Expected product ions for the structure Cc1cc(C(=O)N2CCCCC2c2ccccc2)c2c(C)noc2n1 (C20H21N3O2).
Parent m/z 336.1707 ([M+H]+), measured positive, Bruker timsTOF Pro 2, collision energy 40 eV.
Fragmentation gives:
strong (>30%): 179.082 135.056 158.098
medium (5-30%): 129.071 131.085
weak (<5%): 141.071
